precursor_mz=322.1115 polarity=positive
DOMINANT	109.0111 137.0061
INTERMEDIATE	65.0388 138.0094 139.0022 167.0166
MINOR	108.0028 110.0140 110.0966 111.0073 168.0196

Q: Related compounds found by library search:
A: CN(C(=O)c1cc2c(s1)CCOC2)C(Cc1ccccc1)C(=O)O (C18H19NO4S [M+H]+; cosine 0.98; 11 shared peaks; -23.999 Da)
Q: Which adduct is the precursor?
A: [M+H]+
Q: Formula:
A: C16H19NO4S
Q: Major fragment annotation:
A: 167.0166 C8H7O2S+, 137.0061 C7H5OS+, 110.0966 C7H12N+, 109.0111 C6H5S+, 65.0388 C5H5+
Q: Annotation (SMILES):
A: O=C(O)C1C2CCCC2CN1C(=O)c1cc2c(s1)CCOC2
Q: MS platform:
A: Bruker timsTOF Pro 2
Q: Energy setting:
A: 60 eV
Q: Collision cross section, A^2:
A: 174.1
